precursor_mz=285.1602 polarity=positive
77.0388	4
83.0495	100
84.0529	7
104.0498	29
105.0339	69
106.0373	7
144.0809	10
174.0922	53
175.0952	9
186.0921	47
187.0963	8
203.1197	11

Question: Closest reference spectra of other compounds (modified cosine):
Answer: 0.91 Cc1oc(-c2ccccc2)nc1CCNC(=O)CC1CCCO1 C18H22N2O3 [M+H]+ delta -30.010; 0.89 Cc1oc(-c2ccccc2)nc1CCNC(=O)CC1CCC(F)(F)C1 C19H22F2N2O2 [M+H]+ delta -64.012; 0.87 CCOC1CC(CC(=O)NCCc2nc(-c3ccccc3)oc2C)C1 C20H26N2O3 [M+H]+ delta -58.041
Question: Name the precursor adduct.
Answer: [M+H]+
Question: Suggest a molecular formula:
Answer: C17H20N2O2
Question: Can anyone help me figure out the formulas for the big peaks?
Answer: 186.0921 C12H12NO+, 174.0922 C11H12NO+, 83.0495 C5H7O+
Question: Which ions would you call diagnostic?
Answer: 77.0388 = phenyl
Question: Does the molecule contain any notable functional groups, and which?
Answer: amide, benzene ring
Question: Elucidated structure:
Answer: c1ccccc1-c1nc(CCNC(=O)C2CCC2)c(C)o1
Question: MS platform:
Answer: Bruker timsTOF Pro 2
Question: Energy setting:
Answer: 40 eV
Question: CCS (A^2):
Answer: 168.9
